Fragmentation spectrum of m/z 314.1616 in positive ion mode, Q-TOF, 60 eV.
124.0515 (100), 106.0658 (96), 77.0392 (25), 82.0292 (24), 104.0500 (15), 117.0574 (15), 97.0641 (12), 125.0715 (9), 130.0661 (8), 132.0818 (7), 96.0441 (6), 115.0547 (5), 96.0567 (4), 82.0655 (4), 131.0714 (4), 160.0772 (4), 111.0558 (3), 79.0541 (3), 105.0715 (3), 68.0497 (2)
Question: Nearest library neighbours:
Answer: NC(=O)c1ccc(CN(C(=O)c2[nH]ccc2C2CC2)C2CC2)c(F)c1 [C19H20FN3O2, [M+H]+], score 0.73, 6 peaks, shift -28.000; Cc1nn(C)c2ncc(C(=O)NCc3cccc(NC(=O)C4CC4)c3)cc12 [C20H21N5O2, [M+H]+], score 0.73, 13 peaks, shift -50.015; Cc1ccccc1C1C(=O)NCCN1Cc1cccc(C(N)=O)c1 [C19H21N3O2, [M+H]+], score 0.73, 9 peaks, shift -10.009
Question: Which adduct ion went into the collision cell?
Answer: [M+H]+
Question: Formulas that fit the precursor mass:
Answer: C13H28FNO2S2 (-0.7 ppm), C16H19N5O2 (+1.4 ppm), C10H21F2N5O4 (-5.9 ppm), C10H24ClN5O4 (+8.4 ppm), C9H24N5O5P (+9.0 ppm); 26 CHNOPSFCl formulas within 10 ppm
Question: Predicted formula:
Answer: C16H19N5O2
Question: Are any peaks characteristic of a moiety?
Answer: 77.0392 = phenyl
Question: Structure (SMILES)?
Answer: CN(C(=O)Cc1cnnn1C)C1CCN(c2ccccc2)C1=O
